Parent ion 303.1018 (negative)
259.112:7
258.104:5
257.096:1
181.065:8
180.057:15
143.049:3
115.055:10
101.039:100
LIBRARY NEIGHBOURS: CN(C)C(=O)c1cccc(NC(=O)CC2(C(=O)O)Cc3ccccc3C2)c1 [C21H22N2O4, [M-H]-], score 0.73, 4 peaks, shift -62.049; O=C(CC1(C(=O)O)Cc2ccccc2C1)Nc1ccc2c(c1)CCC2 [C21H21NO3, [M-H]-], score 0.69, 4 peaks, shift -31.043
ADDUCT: [M-H]-
FORMULA: C20H16O3
PRECURSOR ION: C20H15O3-
FRAGMENTS: 259.112 C19H15O-, 258.104 C19H14O-, 181.065 C13H9O-, 180.057 C13H8O-, 101.039 C8H5-
SMILES: O=c1oc2c(c(O)c1Cc1ccccc1)-c1ccccc1CC2
NAME: 2-benzyl-1-hydroxy-5,6-dihydro-3H-benzo[f]chromen-3-one
INSTRUMENT: Orbitrap ID-X
COLLISION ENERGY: NCE 60%
